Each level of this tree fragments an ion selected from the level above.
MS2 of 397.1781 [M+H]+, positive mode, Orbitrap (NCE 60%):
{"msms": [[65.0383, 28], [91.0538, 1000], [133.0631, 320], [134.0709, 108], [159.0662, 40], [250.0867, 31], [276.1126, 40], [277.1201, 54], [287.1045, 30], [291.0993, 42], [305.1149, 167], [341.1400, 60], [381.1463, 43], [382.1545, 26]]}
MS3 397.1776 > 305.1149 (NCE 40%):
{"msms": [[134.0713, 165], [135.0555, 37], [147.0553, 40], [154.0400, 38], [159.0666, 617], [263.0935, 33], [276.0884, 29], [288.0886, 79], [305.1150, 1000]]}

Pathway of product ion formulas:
C23H21N6O+ -(C7H8)-> C16H13N6O+
1. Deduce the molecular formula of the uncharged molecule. C23H20N6O
2. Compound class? Organoheterocyclic compounds > Diazanaphthalenes > Benzodiazines
3. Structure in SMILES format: COc1cccc2c(NCc3ccccc3)nc(-n3c(N)nc4ccccc43)nc12
